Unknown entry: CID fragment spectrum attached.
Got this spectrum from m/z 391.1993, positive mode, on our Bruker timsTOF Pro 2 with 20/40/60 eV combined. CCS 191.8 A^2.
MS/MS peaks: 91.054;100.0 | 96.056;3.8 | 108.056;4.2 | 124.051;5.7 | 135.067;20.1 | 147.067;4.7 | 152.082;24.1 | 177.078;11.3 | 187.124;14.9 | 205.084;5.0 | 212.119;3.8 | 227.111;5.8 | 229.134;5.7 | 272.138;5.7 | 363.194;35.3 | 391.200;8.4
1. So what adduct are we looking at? [M+H]+
2. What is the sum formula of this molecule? C20H22N8O
3. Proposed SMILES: Cc1nn(Cc2ccccc2)c(C)c1C1COCCN1c1nccn2nnnc12
